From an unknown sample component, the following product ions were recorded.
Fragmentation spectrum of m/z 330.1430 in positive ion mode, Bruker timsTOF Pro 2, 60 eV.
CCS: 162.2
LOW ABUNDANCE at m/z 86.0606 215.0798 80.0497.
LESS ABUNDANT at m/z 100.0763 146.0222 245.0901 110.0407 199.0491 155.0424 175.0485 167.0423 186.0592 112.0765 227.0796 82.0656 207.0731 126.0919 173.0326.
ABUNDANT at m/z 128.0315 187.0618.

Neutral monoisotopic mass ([M+H]+): 330.1430 - 1.0073 = 329.1357 Da
Taking C15H18F3N3O2 from the 48 candidates at 10 ppm (+1.9 ppm error, RDBE 7).
Sub-formulas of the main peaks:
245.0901 C11H12F3N2O+, loss of C4H7NO
186.0592 C11H7FN2+, loss of C4H12F2NO2
175.0485 C7H6F3N2+, loss of C8H13NO2
146.0222 C6H3F3N+, loss of C9H16N2O2
100.0763 C5H10NO+, loss of C10H9F3N2O; methylene-morpholinium
Q: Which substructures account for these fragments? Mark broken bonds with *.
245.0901 *OC1CCN(c2ncccc2C(F)(F)F)CC1*
146.0222 *c1ncccc1C(F)(F)F
Hence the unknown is CC(=O)N1CCOC2CCN(c3ncccc3C(F)(F)F)CC21, corresponding to C15H18F3N3O2.
